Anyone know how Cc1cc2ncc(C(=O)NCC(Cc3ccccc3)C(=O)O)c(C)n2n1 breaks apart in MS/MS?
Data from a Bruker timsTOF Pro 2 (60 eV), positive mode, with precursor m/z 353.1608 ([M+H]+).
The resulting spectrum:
(78.0342 0.26); (92.0505 0.10); (105.0450 0.37); (108.0560 0.13); (115.0547 0.11); (119.0606 0.87); (146.0716 1.00); (174.0663 1.00)
